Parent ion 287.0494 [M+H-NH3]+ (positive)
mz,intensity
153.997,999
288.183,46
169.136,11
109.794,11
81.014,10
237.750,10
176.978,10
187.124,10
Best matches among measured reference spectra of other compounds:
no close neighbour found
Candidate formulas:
C14H13N3O3S (+3.0 ppm), C11H12ClF2N5O (-3.9 ppm), C10H13N3O8 (-5.3 ppm), C11H11F2N3O5 (+6.6 ppm), C9H11F2N7OS (-9.0 ppm); 53 CHNOPSFCl formulas within 10 ppm
Which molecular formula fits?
C14H13N3O3S
Any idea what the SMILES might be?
NC(=O)c1csc(C(=O)NC(C(N)=O)c2ccccc2)c1
Which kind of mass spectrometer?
Bruker timsTOF Pro 2
Energy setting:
20 eV
Collision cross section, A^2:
171.8
